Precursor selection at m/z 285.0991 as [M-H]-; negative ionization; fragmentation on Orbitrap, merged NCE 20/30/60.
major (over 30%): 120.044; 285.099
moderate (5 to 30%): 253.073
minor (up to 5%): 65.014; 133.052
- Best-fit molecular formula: C14H14N4O3
- Which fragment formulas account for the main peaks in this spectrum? 253.073 C13H9N4O2-, 133.052 C6H5N4-, 120.044 C5H4N4-
- Functional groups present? methoxy; nitrile; benzene ring; pyrazole
- Identify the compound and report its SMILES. COc1cc2c(cc1CNc1n[nH]c(C)c1C#N)OCO2
